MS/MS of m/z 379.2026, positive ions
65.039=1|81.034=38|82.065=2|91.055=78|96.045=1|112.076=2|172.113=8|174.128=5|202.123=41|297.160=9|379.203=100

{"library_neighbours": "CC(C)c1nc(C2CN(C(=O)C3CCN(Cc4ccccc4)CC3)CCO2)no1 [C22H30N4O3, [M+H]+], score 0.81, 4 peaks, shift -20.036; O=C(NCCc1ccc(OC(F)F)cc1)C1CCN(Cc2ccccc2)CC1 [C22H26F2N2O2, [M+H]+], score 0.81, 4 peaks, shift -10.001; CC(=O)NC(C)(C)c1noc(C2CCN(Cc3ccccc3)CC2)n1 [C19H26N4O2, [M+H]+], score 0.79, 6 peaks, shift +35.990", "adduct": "[M+H]+", "formula": "C23H26N2O3", "fragments": "297.160 C18H21N2O2+, 202.123 C13H16NO+, 172.113 C12H14N+, 91.055 C7H7+, 81.034 C5H5O+", "smiles": "O=C(C1CCN(Cc2ccccc2)CC1)N(Cc1ccco1)Cc1ccco1", "name": "1-benzyl-N,N-bis[(furan-2-yl)methyl]piperidine-4-carboxamide", "instrument": "Bruker timsTOF Pro 2", "collision_energy": "stepped 20/40/60 eV", "ccs": "190.1"}
